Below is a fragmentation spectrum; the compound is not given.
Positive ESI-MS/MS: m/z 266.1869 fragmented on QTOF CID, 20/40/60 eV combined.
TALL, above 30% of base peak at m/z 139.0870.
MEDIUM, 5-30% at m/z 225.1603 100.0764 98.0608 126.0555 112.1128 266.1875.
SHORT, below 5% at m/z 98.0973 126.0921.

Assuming [M+H]+, what neutral mass results? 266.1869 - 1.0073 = 265.1796 Da.
Within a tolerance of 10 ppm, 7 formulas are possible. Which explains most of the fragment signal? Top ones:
C7H23N9S -0.3 ppm, 22%
C14H23N3O2 +2.2 ppm, 100%
C7H20FN9O +8.1 ppm, 41%
Going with C14H23N3O2 here - most fragments fit it, +2.2 ppm off, RDBE 5.
How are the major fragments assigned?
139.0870 C7H11N2O+, loss of C7H13NO
126.0921 C7H12NO+, loss of C7H12N2O
112.1128 C7H14N+, loss of C7H10N2O2
100.0764 C5H10NO+, loss of C9H14N2O
98.0973 C6H12N+, loss of C8H12N2O2
98.0608 C5H8NO+, loss of C9H16N2O
Fragments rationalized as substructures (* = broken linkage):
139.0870 *CN(C)c1c(C)noc1C
126.0921 *C(=O)N1CCCCC1C
98.0973 *N1CCCCC1C
98.0608 *c1c(C)noc1C
Name: 2-[(3,5-dimethyl-1,2-oxazol-4-yl)(methyl)amino]-1-(2-methylpiperidin-1-yl)ethan-1-one; Formula: C14H23N3O2; SMILES: Cc1noc(C)c1N(C)CC(=O)N1CCCCC1C
